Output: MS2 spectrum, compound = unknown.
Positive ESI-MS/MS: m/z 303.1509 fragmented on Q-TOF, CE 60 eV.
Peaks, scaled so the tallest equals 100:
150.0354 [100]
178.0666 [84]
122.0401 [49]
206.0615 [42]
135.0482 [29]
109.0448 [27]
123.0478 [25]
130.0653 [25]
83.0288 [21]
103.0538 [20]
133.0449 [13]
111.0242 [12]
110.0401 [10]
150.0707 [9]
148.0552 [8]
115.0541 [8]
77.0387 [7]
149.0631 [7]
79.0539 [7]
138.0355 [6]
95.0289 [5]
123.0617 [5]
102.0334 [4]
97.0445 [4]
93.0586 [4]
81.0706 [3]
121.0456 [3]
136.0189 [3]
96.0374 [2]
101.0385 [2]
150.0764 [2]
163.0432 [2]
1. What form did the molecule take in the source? [M+H-H2O]+
2. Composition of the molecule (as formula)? C17H21FN2O3
3. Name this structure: 1-[4-fluoro-3-(4-hydroxy-4-methylpiperidine-1-carbonyl)phenyl]pyrrolidin-2-one
4. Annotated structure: CC1(O)CCN(C(=O)c2cc(N3CCCC3=O)ccc2F)CC1
